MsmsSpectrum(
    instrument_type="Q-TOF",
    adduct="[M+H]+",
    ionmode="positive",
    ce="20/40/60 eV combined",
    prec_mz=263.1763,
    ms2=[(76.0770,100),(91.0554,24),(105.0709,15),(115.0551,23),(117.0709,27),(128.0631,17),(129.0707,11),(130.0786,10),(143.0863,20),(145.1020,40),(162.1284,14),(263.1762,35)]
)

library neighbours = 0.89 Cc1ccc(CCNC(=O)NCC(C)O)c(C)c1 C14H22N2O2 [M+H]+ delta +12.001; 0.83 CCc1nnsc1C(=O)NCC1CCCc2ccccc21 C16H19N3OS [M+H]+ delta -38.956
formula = C15H22N2O2
fragments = 145.1020 C11H13+, 117.0709 C9H9+, 115.0551 C9H7+, 91.0554 C7H7+, 76.0770 C3H10NO+
smiles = CC1(CNC(=O)NCCCO)Cc2ccccc2C1
